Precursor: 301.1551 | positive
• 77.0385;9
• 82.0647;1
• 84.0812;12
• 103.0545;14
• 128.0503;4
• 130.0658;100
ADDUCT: [M+H]+
CANDIDATE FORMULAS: C10H20N8OS (-0.8 ppm), C17H20N2O3 (+1.4 ppm), C15H25O4P (-4.1 ppm), C11H22F2N2O5 (-6.2 ppm), C17H20F4 (-7.6 ppm); 33 CHNOPSFCl formulas within 10 ppm
FORMULA: C17H20N2O3
FRAGMENTS: 130.0658 C9H8N+, 128.0503 C9H6N+, 84.0812 C5H10N+, 77.0385 C6H5+
SMILES: CC1(C(=O)O)CCN(C(=O)CCc2ccc3[nH]ccc3c2)C1
INSTRUMENT: Bruker timsTOF Pro 2
COLLISION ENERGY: 60 eV
CCS: 171.3
